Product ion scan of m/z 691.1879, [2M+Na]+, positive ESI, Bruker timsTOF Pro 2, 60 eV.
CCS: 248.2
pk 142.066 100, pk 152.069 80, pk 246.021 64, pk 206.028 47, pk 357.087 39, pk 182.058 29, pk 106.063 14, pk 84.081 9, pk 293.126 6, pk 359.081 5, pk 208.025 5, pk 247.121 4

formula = C16H18N2O4S
fragments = 152.069 C6H11NNaO2+; 142.066 C5H13NNaS+; 106.063 C5H9NNa+; 84.081 C5H10N+
groups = carboxylic acid; sulfonamide; benzene ring; pyridine; pyrrolidine
smiles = CC1(C(=O)O)CCCN1S(=O)(=O)Cc1cccc2cccnc12
